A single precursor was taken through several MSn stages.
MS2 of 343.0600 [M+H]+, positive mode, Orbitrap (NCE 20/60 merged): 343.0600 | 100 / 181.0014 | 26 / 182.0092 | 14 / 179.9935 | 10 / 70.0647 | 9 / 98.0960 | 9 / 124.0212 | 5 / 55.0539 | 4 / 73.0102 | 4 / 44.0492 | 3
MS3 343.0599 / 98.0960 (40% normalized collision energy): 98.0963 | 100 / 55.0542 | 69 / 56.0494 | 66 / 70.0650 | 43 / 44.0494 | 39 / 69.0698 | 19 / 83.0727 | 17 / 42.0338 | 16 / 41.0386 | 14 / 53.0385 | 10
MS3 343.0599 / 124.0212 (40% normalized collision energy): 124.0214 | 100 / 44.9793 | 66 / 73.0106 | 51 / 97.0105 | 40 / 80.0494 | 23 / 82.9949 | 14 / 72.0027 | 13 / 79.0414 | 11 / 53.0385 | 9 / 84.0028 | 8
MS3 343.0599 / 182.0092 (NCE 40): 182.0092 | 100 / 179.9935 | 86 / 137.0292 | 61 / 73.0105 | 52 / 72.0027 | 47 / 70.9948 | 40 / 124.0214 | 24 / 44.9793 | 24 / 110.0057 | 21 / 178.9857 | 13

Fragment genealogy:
C14H19N2O2S3+, minus C8H7NO2S3 gives C6H12N+
C14H19N2O2S3+, minus C8H13NO2S2 gives C6H6NS+
C14H19N2O2S3+, minus C6H11NO2S gives C8H8NS2+
1. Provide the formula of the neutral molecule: C14H18N2O2S3
2. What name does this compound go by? 1-{[4-(4-METHYL-1,3-THIAZOL-2-YL)THIOPHEN-2-YL]SULFONYL}AZEPANE
3. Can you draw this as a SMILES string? c1(S(=O)(=O)N2CCCCCC2)cc(-c2nc(C)cs2)cs1
